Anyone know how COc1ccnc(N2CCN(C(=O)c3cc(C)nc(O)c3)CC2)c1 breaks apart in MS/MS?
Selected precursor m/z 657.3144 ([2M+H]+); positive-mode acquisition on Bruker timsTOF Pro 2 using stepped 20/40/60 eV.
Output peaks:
136.0411(149) C7H6NO2+, 161.1310(119), 329.1612(1000) C17H21N4O3+
Collision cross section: 255.2
